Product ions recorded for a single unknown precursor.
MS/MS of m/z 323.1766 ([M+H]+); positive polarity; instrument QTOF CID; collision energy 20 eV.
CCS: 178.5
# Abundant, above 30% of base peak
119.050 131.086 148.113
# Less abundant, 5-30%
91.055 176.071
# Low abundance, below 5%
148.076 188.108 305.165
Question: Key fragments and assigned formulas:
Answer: 305.165 C20H21N2O+; 188.108 C12H14NO+; 176.071 C10H10NO2+; 148.113 C10H14N+; 131.086 C10H11+; 119.050 C8H7O+; 91.055 C7H7+
Question: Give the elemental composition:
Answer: C20H22N2O2
Question: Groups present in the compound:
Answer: amide; benzene ring
Question: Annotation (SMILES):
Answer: Cc1ccccc1C(=O)NCC(=O)N1CC(Cc2ccccc2)C1
Question: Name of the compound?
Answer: N-[2-(3-benzylazetidin-1-yl)-2-oxoethyl]-2-methylbenzamide
